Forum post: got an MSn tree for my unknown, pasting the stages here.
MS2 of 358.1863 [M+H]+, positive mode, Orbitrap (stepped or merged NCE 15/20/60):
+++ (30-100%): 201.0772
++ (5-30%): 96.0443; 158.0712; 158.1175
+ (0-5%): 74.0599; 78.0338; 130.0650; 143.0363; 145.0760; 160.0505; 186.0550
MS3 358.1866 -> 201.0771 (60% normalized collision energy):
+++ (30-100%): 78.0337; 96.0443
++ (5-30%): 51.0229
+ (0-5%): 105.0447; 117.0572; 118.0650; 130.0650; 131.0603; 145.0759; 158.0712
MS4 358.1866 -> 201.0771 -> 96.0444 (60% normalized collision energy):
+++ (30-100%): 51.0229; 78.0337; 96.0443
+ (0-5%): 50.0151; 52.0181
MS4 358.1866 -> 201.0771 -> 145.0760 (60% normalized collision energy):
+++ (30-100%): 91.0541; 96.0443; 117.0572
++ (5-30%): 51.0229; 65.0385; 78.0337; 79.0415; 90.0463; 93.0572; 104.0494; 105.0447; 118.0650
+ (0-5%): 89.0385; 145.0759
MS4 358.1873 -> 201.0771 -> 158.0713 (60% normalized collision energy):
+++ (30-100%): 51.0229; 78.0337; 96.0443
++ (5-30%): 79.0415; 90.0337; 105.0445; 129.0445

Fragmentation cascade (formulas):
C18H24N5O3+ -(C8H15NO2)-> C10H9N4O+ -(C5H3N3)-> C5H6NO+
C18H24N5O3+ -(C8H15NO2)-> C10H9N4O+ -(CN2O)-> C9H9N2+
C18H24N5O3+ -(C8H15NO2)-> C10H9N4O+ -(CHNO)-> C9H8N3+
Suggest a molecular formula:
C18H23N5O3
SMILES:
C1COCC2(C1)CN(C(=O)Nc1cc(C)nn1-c1ccccn1)CCO2
